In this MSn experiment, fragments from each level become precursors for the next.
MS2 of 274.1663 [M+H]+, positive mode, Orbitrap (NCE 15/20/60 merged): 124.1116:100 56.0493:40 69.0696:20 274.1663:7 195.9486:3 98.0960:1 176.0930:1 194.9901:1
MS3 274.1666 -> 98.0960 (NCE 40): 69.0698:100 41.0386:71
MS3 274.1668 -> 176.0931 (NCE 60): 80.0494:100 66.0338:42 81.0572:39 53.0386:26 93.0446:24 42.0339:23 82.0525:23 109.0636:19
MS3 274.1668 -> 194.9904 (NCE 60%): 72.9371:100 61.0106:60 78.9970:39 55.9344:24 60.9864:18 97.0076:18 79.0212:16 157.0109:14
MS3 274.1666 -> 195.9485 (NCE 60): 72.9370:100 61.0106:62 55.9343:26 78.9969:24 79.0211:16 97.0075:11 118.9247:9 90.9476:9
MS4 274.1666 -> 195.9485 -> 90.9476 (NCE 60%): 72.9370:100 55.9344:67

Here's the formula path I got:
C14H20N5O+ -(C8H8N4O)-> C6H12N+
C14H20N5O+ -(C6H10O)-> C8H10N5+
Determine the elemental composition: C14H19N5O. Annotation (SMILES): Cn1ccc(-c2noc(C3CCN3C3CCCC3)n2)n1.
